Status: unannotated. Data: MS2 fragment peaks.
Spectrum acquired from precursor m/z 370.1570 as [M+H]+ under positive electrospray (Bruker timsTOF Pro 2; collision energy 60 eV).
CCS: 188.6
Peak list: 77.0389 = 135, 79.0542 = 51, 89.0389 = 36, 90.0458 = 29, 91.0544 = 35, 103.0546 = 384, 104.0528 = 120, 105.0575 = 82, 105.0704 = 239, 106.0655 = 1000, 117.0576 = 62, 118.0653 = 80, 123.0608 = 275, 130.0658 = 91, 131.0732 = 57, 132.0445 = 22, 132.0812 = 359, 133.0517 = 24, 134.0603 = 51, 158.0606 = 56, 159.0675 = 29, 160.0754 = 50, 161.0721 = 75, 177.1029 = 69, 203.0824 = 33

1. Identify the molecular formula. C20H20FN3O3
2. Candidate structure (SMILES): NC(=O)Cc1ccc(NC2CC(=O)N(CCc3ccc(F)cc3)C2=O)cc1
3. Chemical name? 2-[4-({1-[2-(4-fluorophenyl)ethyl]-2,5-dioxopyrrolidin-3-yl}amino)phenyl]acetamide
